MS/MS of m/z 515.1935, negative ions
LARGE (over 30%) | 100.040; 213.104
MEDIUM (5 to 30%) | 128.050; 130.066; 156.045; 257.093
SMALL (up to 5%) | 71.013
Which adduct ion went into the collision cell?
[2M-H]-
Predicted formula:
C14H14N2O3
Give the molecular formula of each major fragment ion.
213.104 C13H13N2O-, 130.066 C9H8N-, 100.040 C4H6NO2-
Give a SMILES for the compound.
O=C(O)C1CN(C(=O)Cc2c[nH]c3ccccc23)C1
Instrument:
Bruker timsTOF Pro 2
CE:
60 eV
Collision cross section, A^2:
215.1
